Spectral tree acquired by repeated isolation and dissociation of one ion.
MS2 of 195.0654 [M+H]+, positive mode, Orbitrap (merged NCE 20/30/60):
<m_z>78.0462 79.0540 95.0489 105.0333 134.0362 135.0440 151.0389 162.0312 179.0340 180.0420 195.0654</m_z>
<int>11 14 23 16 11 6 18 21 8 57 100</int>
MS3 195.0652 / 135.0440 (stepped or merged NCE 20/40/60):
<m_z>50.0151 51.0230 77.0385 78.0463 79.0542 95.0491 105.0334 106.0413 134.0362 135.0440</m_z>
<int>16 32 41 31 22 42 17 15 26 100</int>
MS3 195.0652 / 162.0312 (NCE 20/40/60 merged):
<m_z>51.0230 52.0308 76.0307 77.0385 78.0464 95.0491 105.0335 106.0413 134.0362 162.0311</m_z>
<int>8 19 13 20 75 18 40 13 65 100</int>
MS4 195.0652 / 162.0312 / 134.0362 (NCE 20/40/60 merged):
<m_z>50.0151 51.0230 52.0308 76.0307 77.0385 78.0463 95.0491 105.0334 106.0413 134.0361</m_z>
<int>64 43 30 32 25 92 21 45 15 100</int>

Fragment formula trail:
C10H11O4+, minus C2H4O2 gives C8H7O2+
C10H11O4+, minus CH5O gives C9H6O3+, minus CO gives C8H6O2+
Which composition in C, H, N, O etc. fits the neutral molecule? C10H10O4. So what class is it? Isocoumarans / Isobenzofuranones. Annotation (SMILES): COc1ccc2c(c1OC)C(=O)OC2. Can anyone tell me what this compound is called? Meconin.
